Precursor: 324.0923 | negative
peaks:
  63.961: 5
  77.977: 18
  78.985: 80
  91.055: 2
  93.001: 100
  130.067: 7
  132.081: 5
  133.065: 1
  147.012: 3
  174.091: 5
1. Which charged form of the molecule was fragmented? [M-H]-
2. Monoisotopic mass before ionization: 325.0984
3. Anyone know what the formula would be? C15H19NO5S
4. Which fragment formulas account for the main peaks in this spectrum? 174.091 C11H12NO-; 147.012 C5H7O3S-; 132.081 C9H10N-; 130.067 C9H8N-; 93.001 C2H5O2S-; 78.985 CH3O2S-; 77.977 CH2O2S-; 63.961 O2S-
5. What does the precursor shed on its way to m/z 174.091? C4H6O4S
6. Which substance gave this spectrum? 2-(4-methanesulfonylbutanoyl)-1,2,3,4-tetrahydroisoquinoline-5-carboxylic acid
7. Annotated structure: CS(=O)(=O)CCCC(=O)N1CCc2c(cccc2C(=O)O)C1
8. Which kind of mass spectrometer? Bruker timsTOF Pro 2
9. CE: 40 eV
10. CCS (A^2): 182.8
